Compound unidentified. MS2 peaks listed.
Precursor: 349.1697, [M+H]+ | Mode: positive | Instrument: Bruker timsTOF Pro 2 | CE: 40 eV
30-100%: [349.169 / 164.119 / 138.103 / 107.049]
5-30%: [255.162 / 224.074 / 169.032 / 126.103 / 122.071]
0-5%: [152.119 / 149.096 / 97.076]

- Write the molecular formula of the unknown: C17H24N4O2S
- Identify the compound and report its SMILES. CC(C)c1nc2n(n1)CC(NCc1ccc(S(C)(=O)=O)cc1)CC2
